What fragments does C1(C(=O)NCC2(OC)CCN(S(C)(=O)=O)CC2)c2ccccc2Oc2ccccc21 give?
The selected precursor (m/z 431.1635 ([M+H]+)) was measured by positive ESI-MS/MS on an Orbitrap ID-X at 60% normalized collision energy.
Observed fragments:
# Large (over 30%)
181.065 [C13H9O+]
# Medium (5 to 30%)
94.065 [C6H8N+],96.080 [C6H10N+]
# Small (up to 5%)
174.058 [C7H12NO2S+]
